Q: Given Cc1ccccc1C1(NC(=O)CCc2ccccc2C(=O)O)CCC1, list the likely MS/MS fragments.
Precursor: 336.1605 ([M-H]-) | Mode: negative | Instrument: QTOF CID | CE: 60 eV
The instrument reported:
dominant at m/z 91.055 [C7H7-]	103.055 [C8H7-]	116.051 [C8H6N-]	131.050 [C9H7O-].
intermediate at m/z 77.039 [C6H5-]	129.071 [C10H9-]	147.082.
minor at m/z 130.066 [C9H8N-]	132.083 [C9H10N-]	145.067 [C10H9O-].
Ion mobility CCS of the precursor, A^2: 181.5
